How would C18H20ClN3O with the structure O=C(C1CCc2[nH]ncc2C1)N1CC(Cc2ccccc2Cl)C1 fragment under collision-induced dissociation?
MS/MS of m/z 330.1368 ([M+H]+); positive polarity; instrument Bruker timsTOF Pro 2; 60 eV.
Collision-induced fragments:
# Tall, 30-100%
94.0658 [C6H8N+] 121.0767 [C7H9N2+] 125.0160 [C7H6Cl+]
# Medium, 5-30%
77.0396 [C6H5+] 80.0506 [C5H6N+] 81.0457 [C4H5N2+] 104.0508 [C7H6N+] 115.0550 [C9H7+] 119.0612 [C7H7N2+] 128.0626 [C10H8+] 129.0705 [C10H9+] 130.0782 [C10H10+]
